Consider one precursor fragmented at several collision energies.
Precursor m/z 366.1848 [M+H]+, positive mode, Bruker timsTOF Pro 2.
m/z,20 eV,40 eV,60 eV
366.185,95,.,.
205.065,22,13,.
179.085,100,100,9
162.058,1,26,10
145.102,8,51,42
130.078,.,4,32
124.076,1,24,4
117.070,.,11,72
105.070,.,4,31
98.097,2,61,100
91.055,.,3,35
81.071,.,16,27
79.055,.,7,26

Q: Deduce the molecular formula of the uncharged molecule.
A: C18H27N3O3S
Q: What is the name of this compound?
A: 4-(sulfamoylmethyl)-N-[(1,2,3,4-tetrahydronaphthalen-1-yl)methyl]piperidine-1-carboxamide
Q: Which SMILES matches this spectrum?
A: NS(=O)(=O)CC1CCN(C(=O)NCC2CCCc3ccccc32)CC1
